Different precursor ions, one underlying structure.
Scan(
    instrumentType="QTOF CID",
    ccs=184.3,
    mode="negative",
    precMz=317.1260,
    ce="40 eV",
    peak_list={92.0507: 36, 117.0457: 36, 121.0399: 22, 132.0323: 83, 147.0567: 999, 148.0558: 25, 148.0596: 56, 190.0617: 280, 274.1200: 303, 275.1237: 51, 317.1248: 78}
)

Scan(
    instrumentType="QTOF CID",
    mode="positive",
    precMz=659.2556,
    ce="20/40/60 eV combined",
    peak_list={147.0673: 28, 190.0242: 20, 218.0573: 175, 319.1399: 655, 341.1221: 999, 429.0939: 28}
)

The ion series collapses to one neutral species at 318.1333 from 317.1260 as [M-H]-; 318.1332 from 659.2556 as [2M+Na]+.
Candidate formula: C15H18N4O4
Annotate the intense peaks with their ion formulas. from the [2M+Na]+ precursor, 341.1221 C15H18N4NaO4+
Structure, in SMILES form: CCn1c(=O)[nH]c(=O)c2cc(C(=O)NCC3CCOC3)cnc21
Give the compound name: 1-ethyl-2,4-dioxo-N-[(oxolan-3-yl)methyl]-1H,2H,3H,4H-pyrido[2,3-d]pyrimidine-6-carboxamide
